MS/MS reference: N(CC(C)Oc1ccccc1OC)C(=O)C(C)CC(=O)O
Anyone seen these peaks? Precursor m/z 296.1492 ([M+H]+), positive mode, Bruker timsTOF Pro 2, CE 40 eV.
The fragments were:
69.034 18
83.086 11
84.045 50
84.083 4
87.045 21
98.060 7
98.097 5
115.040 14
126.055 7
126.092 37
154.087 100
172.097 23
Ion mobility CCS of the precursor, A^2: 166.5
